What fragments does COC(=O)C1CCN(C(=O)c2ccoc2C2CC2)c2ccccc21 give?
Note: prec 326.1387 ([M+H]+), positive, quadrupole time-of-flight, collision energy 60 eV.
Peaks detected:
INTENSE [30-100%]: m/z 77.040, 79.055, 107.050
FAINT [0-5%]: m/z 135.045
